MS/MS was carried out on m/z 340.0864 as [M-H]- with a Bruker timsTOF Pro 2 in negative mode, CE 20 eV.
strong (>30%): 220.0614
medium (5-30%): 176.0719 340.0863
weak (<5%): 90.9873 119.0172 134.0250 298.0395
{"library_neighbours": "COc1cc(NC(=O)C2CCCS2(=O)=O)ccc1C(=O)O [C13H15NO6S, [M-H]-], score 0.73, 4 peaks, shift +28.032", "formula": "C15H19NO6S", "precursor_ion": "C15H18NO6S-", "fragments": "220.0614 C11H10NO4-, 176.0719 C10H10NO2-, 119.0172 C4H7O2S-", "groups": "carboxylic acid; amide; sulfone; benzene ring", "smiles": "CC(C)Oc1ccc(C(=O)O)cc1NC(=O)C1CCCS1(=O)=O"}
